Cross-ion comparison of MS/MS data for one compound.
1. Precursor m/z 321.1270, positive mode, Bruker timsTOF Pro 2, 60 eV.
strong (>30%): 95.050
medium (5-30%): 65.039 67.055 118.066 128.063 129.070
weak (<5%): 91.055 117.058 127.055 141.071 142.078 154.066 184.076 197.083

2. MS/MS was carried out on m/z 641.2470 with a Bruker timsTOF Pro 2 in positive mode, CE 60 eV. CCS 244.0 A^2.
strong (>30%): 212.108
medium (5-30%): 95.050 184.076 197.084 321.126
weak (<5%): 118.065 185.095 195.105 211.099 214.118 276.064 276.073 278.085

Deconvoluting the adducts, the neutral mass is 320.1197 from 321.1270 as [M+H]+; 320.1199 from 641.2470 as [2M+H]+.
{"formula": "C16H20N2O3S", "fragments": "from the [2M+H]+ precursor, 212.108 C14H14NO+, 184.076 C12H10NO+, 95.050 C6H7O+", "smiles": "CCNS(=O)(=O)c1ccc2c(c1)N(C(=O)C1=CCCC1)CC2"}
